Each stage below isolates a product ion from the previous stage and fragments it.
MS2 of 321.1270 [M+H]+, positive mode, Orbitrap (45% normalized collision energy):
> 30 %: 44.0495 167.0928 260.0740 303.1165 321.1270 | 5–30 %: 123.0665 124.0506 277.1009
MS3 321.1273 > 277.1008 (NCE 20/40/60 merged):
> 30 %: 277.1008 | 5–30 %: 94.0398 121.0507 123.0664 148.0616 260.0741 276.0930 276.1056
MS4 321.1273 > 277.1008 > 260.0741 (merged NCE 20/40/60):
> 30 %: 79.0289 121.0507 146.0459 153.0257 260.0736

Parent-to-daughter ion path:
C14H15F2N6O+ -(C2H4O)-> C12H11F2N6+ -(H3N)-> C12H8F2N5+
Q: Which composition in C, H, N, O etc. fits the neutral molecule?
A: C14H14F2N6O
Q: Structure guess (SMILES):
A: Cn1ncc2c(NCCO)nc(Nc3ccc(F)c(F)c3)nc21
